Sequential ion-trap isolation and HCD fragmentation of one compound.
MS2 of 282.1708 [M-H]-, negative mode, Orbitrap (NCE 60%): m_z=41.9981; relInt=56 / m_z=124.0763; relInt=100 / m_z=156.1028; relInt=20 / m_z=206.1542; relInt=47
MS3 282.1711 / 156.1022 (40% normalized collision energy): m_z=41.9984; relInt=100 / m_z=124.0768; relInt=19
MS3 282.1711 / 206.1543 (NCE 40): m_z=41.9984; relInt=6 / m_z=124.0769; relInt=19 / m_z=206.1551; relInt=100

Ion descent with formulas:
C15H24NO4-, minus C7H10O2 gives C8H14NO2-
C15H24NO4-, minus C2H4O3 gives C13H20NO-
formula	C15H25NO4
smiles	COC1(C(=O)NC2CCC(C(=O)O)CC2)CCCCC1
